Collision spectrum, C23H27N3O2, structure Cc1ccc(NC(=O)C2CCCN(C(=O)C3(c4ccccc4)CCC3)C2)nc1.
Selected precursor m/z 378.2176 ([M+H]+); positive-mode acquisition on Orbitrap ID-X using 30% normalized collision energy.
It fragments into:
M/Z	Rel. Int.
84.0804	23
109.0757	14
112.0753	48
131.0852	100
202.1336	5
220.1443	6
226.1595	4
242.1538	30
270.1488	23
378.2177	25
